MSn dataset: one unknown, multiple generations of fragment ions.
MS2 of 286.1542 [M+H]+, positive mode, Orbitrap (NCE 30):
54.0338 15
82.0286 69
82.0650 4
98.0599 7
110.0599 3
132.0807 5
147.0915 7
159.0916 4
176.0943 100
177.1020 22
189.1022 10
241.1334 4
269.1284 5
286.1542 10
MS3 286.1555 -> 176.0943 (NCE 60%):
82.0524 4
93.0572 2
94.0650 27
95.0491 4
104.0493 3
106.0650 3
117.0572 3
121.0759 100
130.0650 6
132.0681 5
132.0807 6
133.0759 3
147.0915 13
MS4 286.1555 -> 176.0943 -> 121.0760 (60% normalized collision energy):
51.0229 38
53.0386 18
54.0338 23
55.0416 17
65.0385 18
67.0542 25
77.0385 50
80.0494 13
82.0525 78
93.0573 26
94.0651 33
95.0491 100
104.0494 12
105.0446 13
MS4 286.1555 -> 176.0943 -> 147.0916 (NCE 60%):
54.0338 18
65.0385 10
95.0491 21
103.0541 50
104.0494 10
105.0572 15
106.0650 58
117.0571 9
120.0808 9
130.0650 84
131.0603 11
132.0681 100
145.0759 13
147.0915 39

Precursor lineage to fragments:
C16H20N3O2+ -(C6H8NO)-> C10H12N2O+ -(C3H3O)-> C7H9N2+
C16H20N3O2+ -(C6H8NO)-> C10H12N2O+ -(CHO)-> C9H11N2+
Question: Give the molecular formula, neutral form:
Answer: C16H19N3O2
Question: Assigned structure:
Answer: N1C(=O)CCCc2cc(NCc3conc3CC)ccc21
